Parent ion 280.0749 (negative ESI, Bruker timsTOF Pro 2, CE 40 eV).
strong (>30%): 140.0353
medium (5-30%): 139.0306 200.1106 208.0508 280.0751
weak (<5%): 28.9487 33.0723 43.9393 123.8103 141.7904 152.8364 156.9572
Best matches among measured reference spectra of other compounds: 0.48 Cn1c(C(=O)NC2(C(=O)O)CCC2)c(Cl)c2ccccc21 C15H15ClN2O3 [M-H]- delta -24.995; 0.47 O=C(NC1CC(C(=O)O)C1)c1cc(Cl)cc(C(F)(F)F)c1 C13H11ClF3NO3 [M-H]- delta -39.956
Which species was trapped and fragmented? [M-H]-
Identify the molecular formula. C14H16ClNO3
Annotate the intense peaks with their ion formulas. 140.0353 C6H6NO3-; 139.0306 C8H8Cl-
Groups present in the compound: carboxylic acid; amide; benzene ring; aryl chloride
Resolved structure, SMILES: Cc1cc(Cl)c(C(=O)NC2CC(C(=O)O)C2)cc1C
